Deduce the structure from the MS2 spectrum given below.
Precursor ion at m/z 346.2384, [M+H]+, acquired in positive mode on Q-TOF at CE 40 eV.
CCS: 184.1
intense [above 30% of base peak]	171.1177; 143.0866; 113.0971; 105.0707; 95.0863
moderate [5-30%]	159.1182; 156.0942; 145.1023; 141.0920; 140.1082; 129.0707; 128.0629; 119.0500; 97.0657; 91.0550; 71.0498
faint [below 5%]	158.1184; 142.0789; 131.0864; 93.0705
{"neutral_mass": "345.2304", "precursor_ion": "C21H32NO3+", "fragments": "171.1177 C13H15+, 143.0866 C11H11+, 113.0971 C7H13O+", "formula": "C21H31NO3", "rdbe": "7", "groups": "amide; benzene ring", "smiles": "CCC1OCCCC1C(=O)NCC1(c2ccccc2C)CCOCC1"}
